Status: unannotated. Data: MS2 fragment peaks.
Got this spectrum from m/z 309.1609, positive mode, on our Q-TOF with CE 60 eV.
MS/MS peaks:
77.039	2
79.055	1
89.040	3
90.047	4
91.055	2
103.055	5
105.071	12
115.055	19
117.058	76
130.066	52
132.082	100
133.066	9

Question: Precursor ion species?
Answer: [M+H]+
Question: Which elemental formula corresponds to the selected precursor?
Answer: C19H21N2O2+
Question: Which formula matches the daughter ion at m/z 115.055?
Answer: C9H7+
Question: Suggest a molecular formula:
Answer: C19H20N2O2
Question: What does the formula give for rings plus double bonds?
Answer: 11
Question: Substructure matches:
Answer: amide, phenol, benzene ring, pyridine
Question: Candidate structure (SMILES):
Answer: c1cc(O)c2c(c1)CCC2C(=O)NC1CCc2ncccc2C1
